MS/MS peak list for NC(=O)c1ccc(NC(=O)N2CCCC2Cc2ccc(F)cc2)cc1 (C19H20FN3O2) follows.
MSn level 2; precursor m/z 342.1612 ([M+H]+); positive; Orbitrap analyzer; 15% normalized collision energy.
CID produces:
strong (>30%): 342.1607
medium (5-30%): 180.1184 206.0977
weak (<5%): 163.0504
